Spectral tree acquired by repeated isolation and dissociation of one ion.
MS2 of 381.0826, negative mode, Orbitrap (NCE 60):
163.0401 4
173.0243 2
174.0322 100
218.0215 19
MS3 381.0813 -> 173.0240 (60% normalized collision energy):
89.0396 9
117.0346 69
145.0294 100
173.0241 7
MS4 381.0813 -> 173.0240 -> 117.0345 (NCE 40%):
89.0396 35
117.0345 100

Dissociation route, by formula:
C17H17O10- -(C7H12O7)-> C10H5O3- -(C2O2)-> C8H5O-
{"adduct": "[M-H]-", "formula": "C17H18O10", "class": "Organic oxygen compounds > Organooxygen compounds > Carbohydrates and carbohydrate conjugates", "smiles": "O=C(O)c1cc(O)c2cccc(O)c2c1OC1OC(CO)C(O)C(O)C1O"}
